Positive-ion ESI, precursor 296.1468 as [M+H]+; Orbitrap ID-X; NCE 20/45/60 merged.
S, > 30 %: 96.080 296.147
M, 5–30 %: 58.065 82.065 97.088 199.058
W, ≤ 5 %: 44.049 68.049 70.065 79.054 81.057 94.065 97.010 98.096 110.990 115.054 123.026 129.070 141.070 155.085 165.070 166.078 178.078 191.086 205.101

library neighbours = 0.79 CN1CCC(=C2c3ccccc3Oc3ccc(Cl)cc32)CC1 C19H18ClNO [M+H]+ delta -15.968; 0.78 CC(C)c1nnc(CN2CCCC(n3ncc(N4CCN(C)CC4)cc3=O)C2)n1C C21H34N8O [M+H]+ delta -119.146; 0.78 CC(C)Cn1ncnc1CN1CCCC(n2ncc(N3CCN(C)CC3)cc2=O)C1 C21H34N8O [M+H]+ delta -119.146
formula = C19H21NS
precursor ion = C19H22NS+
class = Cycloheptathiophenes
groups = tertiary amine; benzene ring; thiophene
name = Pizotifen
smiles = CN1CCC(=C2c3ccccc3CCc3sccc32)CC1
